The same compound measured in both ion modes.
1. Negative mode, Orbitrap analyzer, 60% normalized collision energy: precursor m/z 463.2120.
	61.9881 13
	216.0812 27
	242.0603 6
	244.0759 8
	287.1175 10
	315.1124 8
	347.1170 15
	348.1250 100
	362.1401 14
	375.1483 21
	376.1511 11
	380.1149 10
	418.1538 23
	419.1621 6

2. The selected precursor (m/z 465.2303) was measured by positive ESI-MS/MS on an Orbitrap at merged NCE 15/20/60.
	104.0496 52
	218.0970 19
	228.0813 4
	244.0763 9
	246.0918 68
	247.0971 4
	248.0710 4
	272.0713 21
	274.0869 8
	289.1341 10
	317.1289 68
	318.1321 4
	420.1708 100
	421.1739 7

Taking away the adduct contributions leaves 464.2193 from 463.2120 as [M-H]-; 464.2230 from 465.2303 as [M+H]+.
Which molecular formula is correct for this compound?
C29H28N4O2
Peak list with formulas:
from the [M+H]+ precursor, 420.1708 C27H22N3O2+; 272.0713 C18H10NO2+; 244.0763 C17H10NO+; 218.0970 C16H12N+; 104.0496 C7H6N+
Top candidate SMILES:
CCNC(=O)C#Cc1ccc2c(C(=Nc3ccc(CN(C)C)cc3)c3ccccc3)c(O)[nH]c2c1
